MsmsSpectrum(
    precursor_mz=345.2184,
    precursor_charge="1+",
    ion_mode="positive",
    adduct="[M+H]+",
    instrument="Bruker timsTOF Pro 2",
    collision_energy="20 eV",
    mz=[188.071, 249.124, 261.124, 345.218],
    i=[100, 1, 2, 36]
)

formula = C20H28N2O3
fragments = 188.071 C11H10NO2+
smiles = CC(C)(C)C1CCN(C(=O)c2ccc3c(c2)CCCC(=O)N3)CCO1
